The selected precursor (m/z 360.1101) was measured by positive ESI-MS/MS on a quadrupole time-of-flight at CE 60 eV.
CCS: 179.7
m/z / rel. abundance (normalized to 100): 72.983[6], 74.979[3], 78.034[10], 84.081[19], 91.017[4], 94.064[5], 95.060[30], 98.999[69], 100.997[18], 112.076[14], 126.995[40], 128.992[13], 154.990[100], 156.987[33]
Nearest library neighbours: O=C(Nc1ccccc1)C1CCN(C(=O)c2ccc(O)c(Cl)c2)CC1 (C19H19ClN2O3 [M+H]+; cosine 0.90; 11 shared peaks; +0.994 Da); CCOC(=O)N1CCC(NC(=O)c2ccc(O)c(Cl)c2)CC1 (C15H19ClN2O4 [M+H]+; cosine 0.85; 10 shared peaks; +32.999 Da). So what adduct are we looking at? [M+H]+. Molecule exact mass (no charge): 359.1037. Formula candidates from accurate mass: C18H18ClN3O3 (-2.4 ppm), C9H20ClFN7O3P (-2.7 ppm), C12H22FNO8S (-6.1 ppm); 90 CHNOPSFCl formulas within 10 ppm. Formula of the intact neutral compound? C18H18ClN3O3. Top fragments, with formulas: 154.990 C7H4ClO2+, 126.995 C6H4ClO+, 98.999 C5H4Cl+. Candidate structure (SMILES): O=C(Nc1ccccn1)C1CCN(C(=O)c2ccc(O)c(Cl)c2)CC1.
